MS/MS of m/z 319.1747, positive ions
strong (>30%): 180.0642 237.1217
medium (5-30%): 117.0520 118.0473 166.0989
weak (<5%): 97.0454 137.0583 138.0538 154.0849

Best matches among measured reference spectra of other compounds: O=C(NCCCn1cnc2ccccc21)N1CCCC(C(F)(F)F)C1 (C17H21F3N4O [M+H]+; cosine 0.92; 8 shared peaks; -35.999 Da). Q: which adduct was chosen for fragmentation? [M+H]+. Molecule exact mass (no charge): 318.1667. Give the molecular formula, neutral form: C14H21F3N4O. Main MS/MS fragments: 237.1217 C10H16F3N2O+; 180.0642 C7H9F3NO+; 118.0473 C5H6F2N+. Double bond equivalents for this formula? 5. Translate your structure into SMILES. Cc1nccn1CCCNC(=O)N1CCC(C(F)(F)F)CC1. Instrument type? Bruker timsTOF Pro 2. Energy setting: 40 eV. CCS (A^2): 172.7.
